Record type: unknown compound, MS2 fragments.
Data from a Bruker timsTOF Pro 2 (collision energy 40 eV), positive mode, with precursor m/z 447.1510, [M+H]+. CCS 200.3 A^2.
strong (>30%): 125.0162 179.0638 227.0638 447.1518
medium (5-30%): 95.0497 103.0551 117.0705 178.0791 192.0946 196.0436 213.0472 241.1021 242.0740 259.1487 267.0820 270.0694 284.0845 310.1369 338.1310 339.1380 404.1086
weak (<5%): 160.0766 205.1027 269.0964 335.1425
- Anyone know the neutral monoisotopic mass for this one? 446.1431
- Ion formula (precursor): C23H28ClN2O3S+
- Peak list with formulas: 404.1086 C21H23ClNO3S+; 338.1310 C21H21ClNO+; 310.1369 C20H21ClN+; 284.0845 C17H15ClNO+; 242.0740 C15H13ClN+; 179.0638 C9H11N2S+; 117.0705 C9H9+; 103.0551 C8H7+
- Can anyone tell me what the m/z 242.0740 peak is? C15H13ClN+
- Which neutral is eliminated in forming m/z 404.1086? C2H5N
- Give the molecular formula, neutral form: C23H27ClN2O3S
- Unsaturation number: 11
- What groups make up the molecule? amide, sulfonamide, benzene ring, aryl chloride
- 2D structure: Clc1ccc(C2(C(=O)N3CCc4c(cccc4S(=O)(=O)N(C)C)C3)CCCC2)cc1
